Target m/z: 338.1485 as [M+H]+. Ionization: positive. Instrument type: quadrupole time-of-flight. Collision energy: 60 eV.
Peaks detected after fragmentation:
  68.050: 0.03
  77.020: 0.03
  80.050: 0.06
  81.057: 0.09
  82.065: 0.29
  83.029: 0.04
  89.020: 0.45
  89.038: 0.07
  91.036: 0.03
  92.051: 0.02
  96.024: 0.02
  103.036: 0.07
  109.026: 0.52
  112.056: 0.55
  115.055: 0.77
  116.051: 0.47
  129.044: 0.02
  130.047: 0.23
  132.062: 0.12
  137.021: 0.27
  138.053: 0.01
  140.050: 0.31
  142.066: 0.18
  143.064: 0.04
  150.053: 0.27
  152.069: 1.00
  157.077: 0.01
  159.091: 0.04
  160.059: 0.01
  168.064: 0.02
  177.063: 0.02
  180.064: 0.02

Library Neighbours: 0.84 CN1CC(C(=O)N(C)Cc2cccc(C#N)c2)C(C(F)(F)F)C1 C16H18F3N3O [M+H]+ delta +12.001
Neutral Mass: 337.1402
Formula: C17H18F3N3O
Fragments: 152.069 C6H9F3N+; 140.050 C10H6N+; 137.021 C5H4F3O+; 115.055 C9H7+; 112.056 C6H7FN+; 109.026 C4H4F3+; 89.020 C4H3F2+; 82.065 C5H8N+
Groups: amide, tertiary amine, nitrile, benzene ring, pyrrolidine, trifluoromethyl
Smiles: CN1CC(C(=O)NC2(c3cccc(C#N)c3)CC2)C(C(F)(F)F)C1
